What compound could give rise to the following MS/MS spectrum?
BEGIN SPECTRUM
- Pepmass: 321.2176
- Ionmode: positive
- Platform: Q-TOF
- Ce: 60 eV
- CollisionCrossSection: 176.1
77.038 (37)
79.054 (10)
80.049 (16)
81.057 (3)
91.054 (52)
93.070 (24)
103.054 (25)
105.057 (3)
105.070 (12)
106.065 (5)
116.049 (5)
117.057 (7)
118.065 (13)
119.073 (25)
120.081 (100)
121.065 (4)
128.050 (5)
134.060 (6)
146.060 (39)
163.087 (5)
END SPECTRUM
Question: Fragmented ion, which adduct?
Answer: [M+H]+
Question: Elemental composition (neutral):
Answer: C18H28N2O3
Question: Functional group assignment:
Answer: urea; benzene ring
Question: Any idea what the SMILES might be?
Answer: CC(C)(C)NC(=O)NCc1cccc(COC2CCOCC2)c1
